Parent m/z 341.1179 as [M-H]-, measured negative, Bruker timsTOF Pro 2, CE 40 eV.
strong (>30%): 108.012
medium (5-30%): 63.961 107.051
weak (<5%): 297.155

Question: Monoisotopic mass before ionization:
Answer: 342.1249
Question: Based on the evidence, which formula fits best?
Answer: C15H22N2O5S
Question: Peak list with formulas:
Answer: 108.012 C2H6NO2S-, 107.051 C7H7O-, 63.961 O2S-
Question: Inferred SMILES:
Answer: CCNS(=O)(=O)C1CCN(Cc2cc(C(=O)O)ccc2OC)C1
